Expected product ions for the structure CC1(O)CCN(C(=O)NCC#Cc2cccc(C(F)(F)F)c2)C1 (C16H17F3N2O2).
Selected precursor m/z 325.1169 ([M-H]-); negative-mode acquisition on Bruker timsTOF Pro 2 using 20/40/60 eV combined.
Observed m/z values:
strong (>30%): 325.117 [C16H16F3N2O2-] 255.075 [C12H10F3N2O-] 226.050 [C11H7F3NO-] 225.041 [C11H6F3NO-]
medium (5-30%): 305.116 [C16H15F2N2O2-] 255.038 225.063 198.051
CCS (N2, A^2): 174.6
